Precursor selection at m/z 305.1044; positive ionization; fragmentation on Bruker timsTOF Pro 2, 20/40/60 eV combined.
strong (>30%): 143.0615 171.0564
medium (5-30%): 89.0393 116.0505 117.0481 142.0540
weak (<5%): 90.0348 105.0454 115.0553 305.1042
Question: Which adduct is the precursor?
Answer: [M+H]+
Question: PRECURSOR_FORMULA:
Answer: C17H13N4O2+
Question: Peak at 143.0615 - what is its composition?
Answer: C9H7N2+
Question: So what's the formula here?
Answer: C17H12N4O2
Question: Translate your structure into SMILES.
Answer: N#Cc1ccc(O)c(NC(=O)c2cccc(-n3cccn3)c2)c1
Question: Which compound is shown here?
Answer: N-(5-cyano-2-hydroxyphenyl)-3-(1H-pyrazol-1-yl)benzamide
